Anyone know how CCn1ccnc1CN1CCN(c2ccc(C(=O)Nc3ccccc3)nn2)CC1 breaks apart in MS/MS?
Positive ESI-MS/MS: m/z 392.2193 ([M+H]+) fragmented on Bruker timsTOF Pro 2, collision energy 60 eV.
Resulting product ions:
109.077 (100, C6H9N2+), 81.046 (62, C4H5N2+), 267.125 (14, C15H15N4O+), 92.050 (13, C6H6N+), 241.109 (11, C13H13N4O+), 120.045 (9, C7H6NO+), 122.072 (6, C6H8N3+), 77.040 (5, C6H5+), 148.088 (3, C8H10N3+), 82.066 (2, C5H8N+)
Ion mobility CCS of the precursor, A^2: 200.7
